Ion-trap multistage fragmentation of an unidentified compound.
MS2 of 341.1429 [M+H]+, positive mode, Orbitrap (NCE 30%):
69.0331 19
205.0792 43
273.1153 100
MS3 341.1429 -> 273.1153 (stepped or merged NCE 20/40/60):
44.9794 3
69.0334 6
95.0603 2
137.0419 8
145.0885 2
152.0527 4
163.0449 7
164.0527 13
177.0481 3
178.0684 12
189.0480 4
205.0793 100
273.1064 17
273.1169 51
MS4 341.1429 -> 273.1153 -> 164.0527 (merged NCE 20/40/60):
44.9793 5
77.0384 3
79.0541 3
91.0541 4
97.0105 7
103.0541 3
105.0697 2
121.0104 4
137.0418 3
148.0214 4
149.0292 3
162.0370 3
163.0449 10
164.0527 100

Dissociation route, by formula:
C18H21N4OS+ -(C4H4O)-> C14H17N4S+ -(C5H7N3)-> C9H10NS+
Q: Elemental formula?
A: C18H20N4OS
Q: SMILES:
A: Cc1cc(C)c2nc(N(CCn3cccn3)C(=O)C3CC3)sc2c1
